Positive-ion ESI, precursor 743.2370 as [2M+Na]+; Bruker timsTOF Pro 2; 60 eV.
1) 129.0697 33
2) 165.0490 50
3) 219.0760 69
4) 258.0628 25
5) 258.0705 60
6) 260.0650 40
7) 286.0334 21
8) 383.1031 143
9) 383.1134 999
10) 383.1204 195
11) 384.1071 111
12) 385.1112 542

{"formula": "C19H21ClN2O3", "fragments": "383.1134 C19H21ClN2NaO3+, 129.0697 C10H9+", "smiles": "Cc1cc(O)cc(=O)n1CCC(=O)NC(c1ccc(Cl)cc1)C1CC1", "name": "N-[(4-chlorophenyl)(cyclopropyl)methyl]-3-(4-hydroxy-6-methyl-2-oxo-1,2-dihydropyridin-1-yl)propanamide"}
